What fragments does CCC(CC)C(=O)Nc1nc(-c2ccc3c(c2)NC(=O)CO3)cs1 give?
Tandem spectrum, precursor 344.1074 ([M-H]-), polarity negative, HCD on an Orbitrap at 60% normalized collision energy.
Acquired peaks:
above 30% of base peak: 139.0868 204.0226 [C9H6N3OS-]
5-30%: 170.0349 171.0429 177.0118 192.0117 203.0149 219.0223 [C10H7N2O2S-] 231.0097 245.0255 275.0850 [C14H15N2O2S-] 302.0955 [C15H16N3O2S-]
below 5%: 57.9750 176.0168 [C9H6NOS-] 188.0038 [C9H4N2OS-]
